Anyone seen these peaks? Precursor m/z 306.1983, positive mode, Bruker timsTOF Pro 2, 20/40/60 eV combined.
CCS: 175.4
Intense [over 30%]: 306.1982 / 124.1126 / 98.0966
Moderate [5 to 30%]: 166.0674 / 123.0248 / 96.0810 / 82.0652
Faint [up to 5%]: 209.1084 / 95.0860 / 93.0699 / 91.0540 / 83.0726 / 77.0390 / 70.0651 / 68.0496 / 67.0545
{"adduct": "[M+H]+", "formula": "C17H24FN3O", "smiles": "CN1C2CCC1CC(NCCNC(=O)c1ccccc1F)C2"}
